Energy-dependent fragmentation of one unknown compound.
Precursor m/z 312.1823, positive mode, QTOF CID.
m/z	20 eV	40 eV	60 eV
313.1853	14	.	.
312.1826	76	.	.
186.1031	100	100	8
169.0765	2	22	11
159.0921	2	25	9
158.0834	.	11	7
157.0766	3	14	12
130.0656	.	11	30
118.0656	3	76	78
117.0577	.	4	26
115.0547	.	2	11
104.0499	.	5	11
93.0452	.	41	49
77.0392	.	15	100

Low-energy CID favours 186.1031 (C11H12N3+), whereas high-energy CID favours 77.0392 (C6H5+).
ADDUCT	[M+H]+
FRAGMENTS	186.1031 C11H12N3+; 169.0765 C11H9N2+; 159.0921 C10H11N2+; 158.0834 C10H10N2+; 157.0766 C10H9N2+; 93.0452 C5H5N2+; 77.0392 C6H5+
FORMULA	C17H21N5O
SMILES	CCCCc1noc(CNc2cnn(-c3ccccc3)c2C)n1
NAME	N-[(3-butyl-1,2,4-oxadiazol-5-yl)methyl]-5-methyl-1-phenyl-1H-pyrazol-4-amine
